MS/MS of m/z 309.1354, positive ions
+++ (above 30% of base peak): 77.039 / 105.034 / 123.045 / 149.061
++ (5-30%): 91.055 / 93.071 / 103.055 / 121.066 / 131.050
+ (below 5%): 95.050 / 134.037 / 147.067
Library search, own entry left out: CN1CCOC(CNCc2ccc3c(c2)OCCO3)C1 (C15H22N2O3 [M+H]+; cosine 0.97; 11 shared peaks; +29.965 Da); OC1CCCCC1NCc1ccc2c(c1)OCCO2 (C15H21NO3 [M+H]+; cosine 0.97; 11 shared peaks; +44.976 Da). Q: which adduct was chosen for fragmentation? [M+H]+. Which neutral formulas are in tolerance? C17H16N4O2 (+2.6 ppm), C16H20O6 (+6.9 ppm), C11H21ClN4O4 (+9.7 ppm); 36 CHNOPSFCl formulas within 10 ppm. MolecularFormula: C17H16N4O2. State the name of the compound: N-[(2,3-dihydro-1,4-benzodioxin-6-yl)methyl]-N-methylpyrido[2,3-b]pyrazin-6-amine. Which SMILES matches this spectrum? CN(Cc1ccc2c(c1)OCCO2)c1ccc2nccnc2n1. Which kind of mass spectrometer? Bruker timsTOF Pro 2. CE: 60 eV. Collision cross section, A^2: 169.4.
